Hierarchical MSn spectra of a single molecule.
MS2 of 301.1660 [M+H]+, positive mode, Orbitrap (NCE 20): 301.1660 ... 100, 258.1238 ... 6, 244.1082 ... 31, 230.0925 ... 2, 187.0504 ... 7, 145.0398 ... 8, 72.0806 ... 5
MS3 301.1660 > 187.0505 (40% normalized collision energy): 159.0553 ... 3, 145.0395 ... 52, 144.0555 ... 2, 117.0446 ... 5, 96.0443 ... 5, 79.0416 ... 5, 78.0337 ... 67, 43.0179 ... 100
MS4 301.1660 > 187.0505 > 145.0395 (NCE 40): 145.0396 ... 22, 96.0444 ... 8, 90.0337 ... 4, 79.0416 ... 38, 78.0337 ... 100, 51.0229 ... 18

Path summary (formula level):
C16H21N4O2+ -(C6H14N2)-> C10H7N2O2+ -(C2H2O)-> C8H5N2O+
{"formula": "C16H20N4O2", "smiles": "n1cccc(-c2noc(C)c2C(=O)N2CCCN(C)CC2)c1"}
